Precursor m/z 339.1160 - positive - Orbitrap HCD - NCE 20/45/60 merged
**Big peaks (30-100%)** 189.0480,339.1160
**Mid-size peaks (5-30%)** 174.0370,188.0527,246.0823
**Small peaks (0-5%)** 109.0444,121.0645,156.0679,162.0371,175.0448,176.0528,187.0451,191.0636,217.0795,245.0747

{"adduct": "[M+H]+", "neutral_mass": "338.1089", "precursor_ion": "C19H19N2O2S+", "fragments": "246.0823 C13H14N2OS+; 189.0480 C10H9N2S+; 174.0370 C10H8NS+", "formula": "C19H18N2O2S", "rdbe": "12", "groups": "amide; benzene ring; pyridine; thiophene", "smiles": "CC(Oc1ccccc1)C(=O)NCc1cncc(-c2cccs2)c1"}
